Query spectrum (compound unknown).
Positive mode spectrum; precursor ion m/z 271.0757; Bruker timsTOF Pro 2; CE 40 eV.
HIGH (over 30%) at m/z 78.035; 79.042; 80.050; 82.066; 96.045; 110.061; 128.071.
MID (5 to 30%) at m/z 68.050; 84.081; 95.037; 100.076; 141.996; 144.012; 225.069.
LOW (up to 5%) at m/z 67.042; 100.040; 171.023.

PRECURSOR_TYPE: [M+H]+
Formula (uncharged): C11H14N2O4S
Which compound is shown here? 1-(pyridine-3-sulfonyl)piperidine-3-carboxylic acid
Assigned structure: C(=O)(O)C1CCCN(S(=O)(=O)c2cccnc2)C1
